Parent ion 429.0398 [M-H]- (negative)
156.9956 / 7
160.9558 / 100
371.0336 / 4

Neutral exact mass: 430.0487. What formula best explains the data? C21H16Cl2N2O4. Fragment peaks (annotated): 371.0336 C19H13Cl2N2O2-, 160.9558 C6H3Cl2O-. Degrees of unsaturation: 14. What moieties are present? amide, benzene ring, furan, aryl chloride. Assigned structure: O(CC(=O)Nc1ccc2c(c1)N(C(=O)c1ccco1)CC2)c1ccc(Cl)cc1Cl. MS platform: Orbitrap ID-X. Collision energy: NCE 30.
